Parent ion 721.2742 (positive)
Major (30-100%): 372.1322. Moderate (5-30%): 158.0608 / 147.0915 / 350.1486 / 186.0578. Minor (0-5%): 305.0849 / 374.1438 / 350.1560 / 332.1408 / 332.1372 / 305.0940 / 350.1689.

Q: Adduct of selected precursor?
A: [2M+Na]+
Q: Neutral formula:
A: C20H19N3O3
Q: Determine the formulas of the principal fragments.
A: 372.1322 C20H19N3NaO3+, 158.0608 C10H8NO+, 147.0915 C9H11N2+
Q: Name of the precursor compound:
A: N-[3-(ethylcarbamoyl)phenyl]-6-methoxyquinoline-2-carboxamide
Q: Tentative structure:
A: CCNC(=O)c1cccc(NC(=O)c2ccc3cc(OC)ccc3n2)c1
Q: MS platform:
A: Bruker timsTOF Pro 2
Q: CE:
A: 60 eV
Q: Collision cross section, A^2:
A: 271.9
